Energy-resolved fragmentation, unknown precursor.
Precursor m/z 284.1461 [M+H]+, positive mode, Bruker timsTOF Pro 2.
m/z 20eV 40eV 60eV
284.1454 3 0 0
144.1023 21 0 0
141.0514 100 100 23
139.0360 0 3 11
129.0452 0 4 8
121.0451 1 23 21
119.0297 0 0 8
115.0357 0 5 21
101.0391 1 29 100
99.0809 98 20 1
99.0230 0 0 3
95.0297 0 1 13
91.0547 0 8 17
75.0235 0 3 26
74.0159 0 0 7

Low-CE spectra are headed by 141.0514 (C8H7F2+); high-CE spectra are headed by 101.0391 (C8H5+).
Question: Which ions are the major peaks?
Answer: 144.1023 C7H14NO2+; 141.0514 C8H7F2+; 139.0360 C8H5F2+; 121.0451 C8H6F+; 115.0357 C6H5F2+; 101.0391 C8H5+; 99.0809 C6H11O+; 95.0297 C6H4F+
Question: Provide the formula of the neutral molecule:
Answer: C15H19F2NO2
Question: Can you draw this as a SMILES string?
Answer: O=C(NC(C)c1ccc(F)c(F)c1)C1OC(C)CC1C
